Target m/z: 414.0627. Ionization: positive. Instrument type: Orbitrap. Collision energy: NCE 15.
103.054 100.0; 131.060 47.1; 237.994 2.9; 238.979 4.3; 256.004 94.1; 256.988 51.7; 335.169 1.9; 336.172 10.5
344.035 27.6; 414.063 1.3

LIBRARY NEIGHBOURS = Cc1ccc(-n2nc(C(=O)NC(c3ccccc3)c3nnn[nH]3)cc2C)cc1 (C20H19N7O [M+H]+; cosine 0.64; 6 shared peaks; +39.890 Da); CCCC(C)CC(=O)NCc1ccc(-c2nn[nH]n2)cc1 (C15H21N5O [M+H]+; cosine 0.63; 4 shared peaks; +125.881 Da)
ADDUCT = [M+H]+
NEUTRAL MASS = 413.0559
FORMULA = C18H13Cl2N7O
SMILES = O=C(NC(c1ccccc1)c1nn[nH]n1)c1ccn(-c2ccc(Cl)cc2Cl)n1
